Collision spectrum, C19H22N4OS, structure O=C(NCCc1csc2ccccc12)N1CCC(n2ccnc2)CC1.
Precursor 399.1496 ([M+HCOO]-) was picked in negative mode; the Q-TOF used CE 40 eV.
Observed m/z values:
67.0308 21 C3H3N2-
147.0267 19 C9H7S-
159.0259 21 C10H7S-
202.0319 100 C11H8NOS-
353.1464 9 C19H21N4OS-
